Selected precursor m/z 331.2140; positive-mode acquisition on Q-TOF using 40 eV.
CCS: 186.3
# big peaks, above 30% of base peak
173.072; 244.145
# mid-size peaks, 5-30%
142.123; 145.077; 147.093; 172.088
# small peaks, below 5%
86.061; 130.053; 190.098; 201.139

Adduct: [M+H]+
Formula: C18H26N4O2
Precursor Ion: C18H27N4O2+
Smiles: Cc1nc2ccc(C(=O)NC(C)(C)CN3CCOCC3)cc2n1C
